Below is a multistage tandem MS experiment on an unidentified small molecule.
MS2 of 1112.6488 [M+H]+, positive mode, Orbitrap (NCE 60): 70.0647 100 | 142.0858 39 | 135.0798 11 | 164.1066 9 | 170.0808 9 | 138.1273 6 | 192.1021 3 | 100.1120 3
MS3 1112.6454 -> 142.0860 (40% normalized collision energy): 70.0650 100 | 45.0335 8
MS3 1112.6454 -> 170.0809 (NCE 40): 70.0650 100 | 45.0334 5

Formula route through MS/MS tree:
C57H90N7O15+ -(C50H78N6O13)-> C7H12NO2+
C57H90N7O15+ -(C49H78N6O12)-> C8H12NO3+
Formula	C57H89N7O15
Smiles	CCC(C)C1NC(=O)C(NC(=O)C(CC(C)C)N(C)C(=O)C2CCCN2C(=O)C(C)O)C(C)OC(=O)C(Cc2ccc(OC)cc2)N(C)C(=O)C2CCCN2C(=O)C(CC(C)C)NC(=O)C(C)C(=O)C(C(C)C)OC(=O)CC1O
Name	Didemnin B
Reported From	Trididemnum solidum, Trididemnum cyanophorum
